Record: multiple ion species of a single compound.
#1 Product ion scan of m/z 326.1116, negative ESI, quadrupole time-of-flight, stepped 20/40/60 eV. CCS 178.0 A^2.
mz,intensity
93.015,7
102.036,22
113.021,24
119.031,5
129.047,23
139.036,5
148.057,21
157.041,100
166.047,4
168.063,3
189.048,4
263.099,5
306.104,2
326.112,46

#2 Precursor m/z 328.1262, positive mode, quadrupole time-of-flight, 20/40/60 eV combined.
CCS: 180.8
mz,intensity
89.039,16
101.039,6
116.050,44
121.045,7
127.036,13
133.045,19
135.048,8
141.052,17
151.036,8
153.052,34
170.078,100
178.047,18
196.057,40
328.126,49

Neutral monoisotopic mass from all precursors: 327.1189 from 326.1116 as [M-H]-, 327.1189 from 328.1262 as [M+H]+.
Formula	C18H15F2N3O
Fragments	from the [M+H]+ precursor, 196.057 C10H8F2NO+; 170.078 C9H10F2N+; 153.052 C9H7F2+; 133.045 C9H6F+; 116.050 C8H6N+
Smiles	N#Cc1cccc(CNC(=O)N2CCc3c(F)ccc(F)c3C2)c1
